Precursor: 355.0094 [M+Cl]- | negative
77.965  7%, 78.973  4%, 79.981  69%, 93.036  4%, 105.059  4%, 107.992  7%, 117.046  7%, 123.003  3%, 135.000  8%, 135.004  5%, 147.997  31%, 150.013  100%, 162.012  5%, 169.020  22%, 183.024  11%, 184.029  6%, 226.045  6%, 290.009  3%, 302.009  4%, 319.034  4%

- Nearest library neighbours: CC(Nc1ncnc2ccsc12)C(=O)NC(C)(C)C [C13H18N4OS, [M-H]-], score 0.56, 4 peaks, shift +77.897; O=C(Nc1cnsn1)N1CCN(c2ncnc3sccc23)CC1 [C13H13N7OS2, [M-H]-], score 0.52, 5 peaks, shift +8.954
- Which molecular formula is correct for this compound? C13H12N4O2S2
- MS2 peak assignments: 183.024 C7H7N2O2S-; 150.013 C6H4N3S-; 107.992 C5H2NS-; 79.981 H2NO2S-; 77.965 NO2S-
- Detected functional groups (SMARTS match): sulfonamide; benzene ring; thiophene; pyrimidine
- Candidate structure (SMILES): c12ccsc1c(NCc1cccc(S(N)(=O)=O)c1)ncn2
- Which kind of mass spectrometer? Bruker timsTOF Pro 2
- Collision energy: 60 eV
- CCS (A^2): 175.7
